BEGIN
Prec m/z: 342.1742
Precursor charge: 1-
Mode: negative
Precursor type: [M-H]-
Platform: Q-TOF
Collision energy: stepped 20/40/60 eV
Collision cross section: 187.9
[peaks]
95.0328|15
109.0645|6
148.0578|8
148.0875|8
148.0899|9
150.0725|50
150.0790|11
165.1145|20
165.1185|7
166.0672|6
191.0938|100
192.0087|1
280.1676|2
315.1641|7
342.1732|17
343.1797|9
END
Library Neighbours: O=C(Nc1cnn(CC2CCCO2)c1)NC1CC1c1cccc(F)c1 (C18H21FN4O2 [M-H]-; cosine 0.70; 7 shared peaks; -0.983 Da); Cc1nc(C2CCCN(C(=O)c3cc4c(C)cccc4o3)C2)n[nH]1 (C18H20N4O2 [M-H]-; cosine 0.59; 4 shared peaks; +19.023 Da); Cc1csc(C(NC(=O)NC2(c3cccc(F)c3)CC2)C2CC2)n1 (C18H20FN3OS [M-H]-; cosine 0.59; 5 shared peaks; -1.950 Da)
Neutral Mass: 343.1808
Formula: C18H22FN5O
Precursor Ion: C18H21FN5O-
Fragments: 191.0938 C9H11N4O-; 165.1145 C8H13N4-; 150.0790 C6H8N5-; 150.0725 C9H9FN-; 148.0578 C9H7FN-
Name: 1-{2-ethyl-5H,6H,7H,8H-[1,2,4]triazolo[1,5-a]pyridin-6-yl}-3-[(1R,2S)-2-(3-fluorophenyl)cyclopropyl]urea
Smiles: CCc1nc2n(n1)CC(NC(=O)NC1CC1c1cccc(F)c1)CC2
